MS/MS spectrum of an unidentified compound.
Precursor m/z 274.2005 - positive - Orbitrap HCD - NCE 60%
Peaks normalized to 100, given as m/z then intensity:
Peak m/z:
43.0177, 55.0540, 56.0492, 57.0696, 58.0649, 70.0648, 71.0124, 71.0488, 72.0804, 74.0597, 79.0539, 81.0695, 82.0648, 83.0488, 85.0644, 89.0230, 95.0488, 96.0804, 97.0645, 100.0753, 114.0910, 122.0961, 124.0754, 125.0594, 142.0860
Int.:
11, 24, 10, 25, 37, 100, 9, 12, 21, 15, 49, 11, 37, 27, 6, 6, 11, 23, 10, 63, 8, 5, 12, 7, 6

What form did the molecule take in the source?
[M+H]+
Molecular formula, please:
C14H27NO4
Proposed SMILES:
NCCC1CC(CC(=O)OC(C)(C)C)OC(C)(C)O1
